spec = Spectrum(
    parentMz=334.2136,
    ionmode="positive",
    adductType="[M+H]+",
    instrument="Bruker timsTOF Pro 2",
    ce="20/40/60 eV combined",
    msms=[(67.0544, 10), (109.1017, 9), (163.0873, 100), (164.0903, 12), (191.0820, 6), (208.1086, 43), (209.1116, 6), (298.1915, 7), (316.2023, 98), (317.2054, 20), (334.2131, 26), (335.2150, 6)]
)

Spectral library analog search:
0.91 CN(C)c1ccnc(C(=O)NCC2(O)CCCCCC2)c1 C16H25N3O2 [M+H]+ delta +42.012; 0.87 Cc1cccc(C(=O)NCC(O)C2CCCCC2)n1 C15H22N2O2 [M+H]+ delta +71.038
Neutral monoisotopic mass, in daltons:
333.2052
Candidate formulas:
C18H27N3O3 (+3.2 ppm), C16H29F2N3S (+3.9 ppm), C18H30ClF2N (+8.5 ppm); 18 CHNOPSFCl formulas within 10 ppm
What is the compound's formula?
C18H27N3O3
Neutral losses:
H2O (water) to 316.2023
What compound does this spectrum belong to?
N-[(1-hydroxycycloheptyl)methyl]-4-(morpholin-4-yl)pyridine-2-carboxamide
Can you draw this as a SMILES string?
O=C(NCC1(O)CCCCCC1)c1cc(N2CCOCC2)ccn1
